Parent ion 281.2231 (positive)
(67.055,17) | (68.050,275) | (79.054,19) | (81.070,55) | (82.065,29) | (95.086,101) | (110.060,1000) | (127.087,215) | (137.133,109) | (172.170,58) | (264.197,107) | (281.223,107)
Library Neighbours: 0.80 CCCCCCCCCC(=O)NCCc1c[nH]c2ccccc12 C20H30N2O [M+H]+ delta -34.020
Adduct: [M+H]+
Neutral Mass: 280.2151
Formula: C16H28N2O2
Neutral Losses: H3N (ammonia) to 264.197
Groups: alcohol; secondary amine
Smiles: Cc1noc(C)c1CNC1(CO)CC(C)CC(C)(C)C1
Name: (1-{[(3,5-dimethyl-1,2-oxazol-4-yl)methyl]amino}-3,3,5-trimethylcyclohexyl)methanol
Instrument: Bruker timsTOF Pro 2
Collision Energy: stepped 20/40/60 eV
Ccs: 167.8
